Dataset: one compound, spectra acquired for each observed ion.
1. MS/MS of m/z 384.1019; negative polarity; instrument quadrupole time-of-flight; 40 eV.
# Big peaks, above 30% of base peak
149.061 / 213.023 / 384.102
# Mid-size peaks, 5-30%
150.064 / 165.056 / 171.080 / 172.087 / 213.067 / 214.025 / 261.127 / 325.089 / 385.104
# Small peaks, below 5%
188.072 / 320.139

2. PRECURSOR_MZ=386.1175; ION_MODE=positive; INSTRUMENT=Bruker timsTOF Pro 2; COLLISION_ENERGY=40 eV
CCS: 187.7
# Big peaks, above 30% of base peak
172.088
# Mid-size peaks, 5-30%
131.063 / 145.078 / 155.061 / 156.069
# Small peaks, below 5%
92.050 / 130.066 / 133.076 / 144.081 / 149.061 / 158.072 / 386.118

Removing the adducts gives 385.1092 from 384.1019 as [M-H]-; 385.1102 from 386.1175 as [M+H]+.
formula	C19H19N3O4S
fragments	from the [M-H]- precursor, 213.023 C9H9O4S-; 172.087 C10H10N3-; 149.061 C9H9O2-
smiles	COC(=O)Cc1ccc(S(=O)(=O)Nc2cc(C)nn2-c2ccccc2)cc1
